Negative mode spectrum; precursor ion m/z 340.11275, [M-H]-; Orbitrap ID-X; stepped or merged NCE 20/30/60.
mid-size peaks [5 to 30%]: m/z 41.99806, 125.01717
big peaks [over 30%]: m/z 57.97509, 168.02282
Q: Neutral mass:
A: 341.1198
Q: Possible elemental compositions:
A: C18H19N3O2S (+0.7 ppm), C26H15N (-1.2 ppm), C17H24ClNO2S (-4.7 ppm), C11H22ClFN5O2P (+4.9 ppm); 32 CHNOPSFCl formulas within 5 ppm
Q: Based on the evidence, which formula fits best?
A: C18H19N3O2S
Q: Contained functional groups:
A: amide; benzene ring
Q: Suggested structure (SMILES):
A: CCOc1ccc2ccccc2c1C1NC(=S)NC(C)=C1C(N)=O
